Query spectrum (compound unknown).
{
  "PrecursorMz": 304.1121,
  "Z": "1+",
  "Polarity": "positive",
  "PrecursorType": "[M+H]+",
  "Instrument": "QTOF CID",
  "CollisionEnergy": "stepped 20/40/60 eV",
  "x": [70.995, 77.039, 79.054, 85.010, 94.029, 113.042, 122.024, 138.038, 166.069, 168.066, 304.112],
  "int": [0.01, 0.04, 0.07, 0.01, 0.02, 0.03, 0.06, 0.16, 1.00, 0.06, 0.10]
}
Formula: C15H17N3O2S
Groups: amide, phenol, pyridine, thiazole
Smiles: CC(NC(=O)c1ccc(O)nc1)c1nc2c(s1)CCCC2
